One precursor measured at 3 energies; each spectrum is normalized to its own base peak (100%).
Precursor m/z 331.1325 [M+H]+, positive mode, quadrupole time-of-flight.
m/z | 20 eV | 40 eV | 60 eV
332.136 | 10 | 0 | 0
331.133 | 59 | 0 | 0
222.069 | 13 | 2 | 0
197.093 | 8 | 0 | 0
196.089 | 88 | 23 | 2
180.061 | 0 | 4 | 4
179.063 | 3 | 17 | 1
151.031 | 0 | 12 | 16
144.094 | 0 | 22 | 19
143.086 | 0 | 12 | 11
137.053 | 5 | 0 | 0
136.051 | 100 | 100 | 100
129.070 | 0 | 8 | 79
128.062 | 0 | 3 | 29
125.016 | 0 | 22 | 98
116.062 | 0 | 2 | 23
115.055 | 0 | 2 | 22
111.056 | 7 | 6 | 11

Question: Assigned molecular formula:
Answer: C17H19ClN4O
Question: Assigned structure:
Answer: Cc1nnccc1NC(=O)N1CCC(c2cccc(Cl)c2)CC1
Question: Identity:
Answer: 4-(3-chlorophenyl)-N-(3-methylpyridazin-4-yl)piperidine-1-carboxamide
